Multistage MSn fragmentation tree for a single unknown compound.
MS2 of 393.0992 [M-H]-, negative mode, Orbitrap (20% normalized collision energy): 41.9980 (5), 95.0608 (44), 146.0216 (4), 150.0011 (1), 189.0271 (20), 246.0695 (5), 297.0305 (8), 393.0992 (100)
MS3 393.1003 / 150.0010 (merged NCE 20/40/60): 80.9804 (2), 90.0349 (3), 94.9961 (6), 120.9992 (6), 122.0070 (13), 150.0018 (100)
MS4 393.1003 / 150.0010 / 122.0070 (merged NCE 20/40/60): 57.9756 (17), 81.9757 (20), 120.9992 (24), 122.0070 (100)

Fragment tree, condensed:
C18H16F3N4OS-, minus C11H12F3N3 gives C7H4NOS-, minus CO gives C6H4NS-
So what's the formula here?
C18H17F3N4OS
Give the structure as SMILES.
Cc1cc(C)n(C(CNC(=O)c2ccc(C(F)(F)F)nc2)c2ccsc2)n1
